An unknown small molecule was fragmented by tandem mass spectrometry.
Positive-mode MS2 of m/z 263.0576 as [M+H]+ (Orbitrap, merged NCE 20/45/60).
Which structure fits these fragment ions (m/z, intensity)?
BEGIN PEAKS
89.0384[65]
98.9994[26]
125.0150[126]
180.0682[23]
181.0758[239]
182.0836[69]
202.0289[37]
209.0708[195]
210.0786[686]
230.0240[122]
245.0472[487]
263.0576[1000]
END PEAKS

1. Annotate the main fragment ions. 245.0472 C13H10ClN2O+; 230.0240 C12H7ClN2O+; 210.0786 C13H10N2O+; 209.0708 C13H9N2O+; 182.0836 C12H10N2+; 181.0758 C12H9N2+; 125.0150 C7H6Cl+; 89.0384 C7H5+
2. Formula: C13H11ClN2O2
3. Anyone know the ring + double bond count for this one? 9
4. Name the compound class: Organoheterocyclic compounds > Pyridines and derivatives > Pyridinecarboxylic acids and derivatives
5. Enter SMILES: Cc1c(Cl)cccc1Nc1ncccc1C(=O)O
6. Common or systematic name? Clonixin
